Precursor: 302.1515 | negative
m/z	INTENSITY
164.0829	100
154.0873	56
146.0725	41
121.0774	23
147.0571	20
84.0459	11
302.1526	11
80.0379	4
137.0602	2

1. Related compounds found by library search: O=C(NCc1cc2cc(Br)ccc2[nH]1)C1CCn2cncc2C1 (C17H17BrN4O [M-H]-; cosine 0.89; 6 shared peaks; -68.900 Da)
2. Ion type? [M-H]-
3. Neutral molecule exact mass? 303.1583
4. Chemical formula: C16H21N3O3
5. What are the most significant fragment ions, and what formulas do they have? 164.0829 C8H10N3O-; 154.0873 C8H12NO2-; 147.0571 C8H7N2O-; 146.0725 C8H8N3-; 121.0774 C7H9N2-; 84.0459 C4H6NO-; 80.0379 C4H4N2-
6. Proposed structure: O=C(NC1C2CCC(C2)C1C(=O)O)C1CCn2cncc2C1
7. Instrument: Bruker timsTOF Pro 2
8. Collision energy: 40 eV
9. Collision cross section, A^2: 177.4
